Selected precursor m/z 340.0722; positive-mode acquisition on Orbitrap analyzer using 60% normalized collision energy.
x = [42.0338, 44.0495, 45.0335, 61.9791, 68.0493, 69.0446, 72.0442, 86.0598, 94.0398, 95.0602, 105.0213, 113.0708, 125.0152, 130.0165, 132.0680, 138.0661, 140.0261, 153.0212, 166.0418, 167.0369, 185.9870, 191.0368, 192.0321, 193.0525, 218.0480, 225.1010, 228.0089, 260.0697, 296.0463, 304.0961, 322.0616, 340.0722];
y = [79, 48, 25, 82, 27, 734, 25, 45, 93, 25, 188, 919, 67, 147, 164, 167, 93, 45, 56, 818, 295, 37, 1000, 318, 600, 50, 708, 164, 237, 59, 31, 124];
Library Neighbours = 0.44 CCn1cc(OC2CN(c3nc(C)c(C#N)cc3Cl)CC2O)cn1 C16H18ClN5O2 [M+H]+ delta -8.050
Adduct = [M+H]+
Formula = C14H15Cl2N5O
Diagnostic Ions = 125.0152 = chlorobenzyl
Name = 4-chloro-N-(3-chloro-4-methylphenyl)-6-(4-morpholinyl)-1,3,5-triazin-2-amine
Smiles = n1c(Cl)nc(N2CCOCC2)nc1Nc1ccc(C)c(Cl)c1
